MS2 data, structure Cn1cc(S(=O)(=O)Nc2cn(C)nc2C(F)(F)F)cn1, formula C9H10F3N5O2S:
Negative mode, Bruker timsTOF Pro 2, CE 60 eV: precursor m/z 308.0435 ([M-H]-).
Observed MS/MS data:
81.0461 100
143.0356 3
145.0083 21
160.0137 6
Collision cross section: 162.2
